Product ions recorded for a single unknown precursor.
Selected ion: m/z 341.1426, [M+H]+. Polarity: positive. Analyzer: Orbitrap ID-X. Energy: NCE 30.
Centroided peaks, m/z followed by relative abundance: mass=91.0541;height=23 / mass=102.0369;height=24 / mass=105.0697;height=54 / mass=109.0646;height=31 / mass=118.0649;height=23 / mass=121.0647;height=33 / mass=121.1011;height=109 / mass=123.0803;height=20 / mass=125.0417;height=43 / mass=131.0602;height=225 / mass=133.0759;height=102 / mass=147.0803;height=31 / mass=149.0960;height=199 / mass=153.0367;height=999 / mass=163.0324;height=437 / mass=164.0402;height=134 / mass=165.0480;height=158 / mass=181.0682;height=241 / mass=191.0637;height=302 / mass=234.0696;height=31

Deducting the [M+H]+ adduct from the precursor gives 341.1426 - 1.0073 = 340.1353 Da.
Mass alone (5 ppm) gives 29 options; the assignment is C18H20N4OS, error -1.3 ppm, RDBE 11.
Candidate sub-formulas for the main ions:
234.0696 C11H12N3OS+, loss of C7H9N
181.0682 C10H13OS+, loss of C8H8N4
149.0960 C10H13O+, loss of C8H8N4S
147.0803 C10H11O+, loss of C8H10N4S
121.1011 C9H13+, loss of C9H8N4OS
121.0647 C8H9O+, loss of C10H12N4S
109.0646 C7H9O+, loss of C11H12N4S
105.0697 C8H9+, loss of C10H12N4OS
Matched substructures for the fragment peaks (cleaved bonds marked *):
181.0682 *SCCOc1ccc(C)c(C)c1
149.0960 *CCOc1ccc(C)c(C)c1
147.0803 *CCOc1ccc(C)c(C)c1
121.0647 *Oc1ccc(C)c(C)c1
Verdict: Cc1ccc(-n2nnnc2SCCOc2ccc(C)c(C)c2)cc1 (formula C18H20N4OS).
